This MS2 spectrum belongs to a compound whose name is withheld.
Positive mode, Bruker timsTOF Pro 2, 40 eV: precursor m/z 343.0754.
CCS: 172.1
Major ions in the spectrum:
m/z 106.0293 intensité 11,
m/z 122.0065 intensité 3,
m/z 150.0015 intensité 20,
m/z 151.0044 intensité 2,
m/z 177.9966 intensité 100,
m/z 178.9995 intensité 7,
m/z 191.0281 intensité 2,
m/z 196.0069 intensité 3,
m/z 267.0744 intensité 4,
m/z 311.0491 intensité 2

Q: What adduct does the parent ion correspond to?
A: [M+H]+
Q: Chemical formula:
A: C17H14N2O4S
Q: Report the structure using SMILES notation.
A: COC(=O)c1ccccc1N(C)C(=O)c1csc(-c2ccoc2)n1
